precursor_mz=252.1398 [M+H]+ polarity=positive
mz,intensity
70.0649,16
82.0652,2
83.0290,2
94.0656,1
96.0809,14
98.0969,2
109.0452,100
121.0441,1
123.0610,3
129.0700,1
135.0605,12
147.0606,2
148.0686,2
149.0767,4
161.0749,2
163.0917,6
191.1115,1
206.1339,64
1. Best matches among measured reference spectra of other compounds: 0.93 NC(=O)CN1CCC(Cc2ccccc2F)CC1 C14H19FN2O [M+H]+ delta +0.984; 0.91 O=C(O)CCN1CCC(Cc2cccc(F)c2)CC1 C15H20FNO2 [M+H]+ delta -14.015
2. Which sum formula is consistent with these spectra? C14H18FNO2
3. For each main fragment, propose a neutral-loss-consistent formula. 206.1339 C13H17FN+; 109.0452 C7H6F+; 70.0649 C4H8N+
4. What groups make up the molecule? carboxylic acid, tertiary amine, benzene ring, piperidine, aryl fluoride
5. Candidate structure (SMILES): O=C(O)CN1CCC(Cc2ccc(F)cc2)CC1
6. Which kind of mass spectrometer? Bruker timsTOF Pro 2
7. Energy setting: 40 eV
8. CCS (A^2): 162.1
